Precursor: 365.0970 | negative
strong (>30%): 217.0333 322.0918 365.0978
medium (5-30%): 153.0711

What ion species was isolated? [M-H]-. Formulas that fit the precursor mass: C20H18N2O3S (+1.3 ppm), C15H25Cl2N2O2P (+3.3 ppm), C12H14F4N6O3 (-5.7 ppm), C21H19O4P (+6.0 ppm); 133 CHNOPSFCl formulas within 10 ppm. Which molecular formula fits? C20H18N2O3S. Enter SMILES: NC(=O)C(NS(=O)(=O)c1ccccc1-c1ccccc1)c1ccccc1. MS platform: Bruker timsTOF Pro 2. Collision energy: 20 eV. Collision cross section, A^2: 180.9.
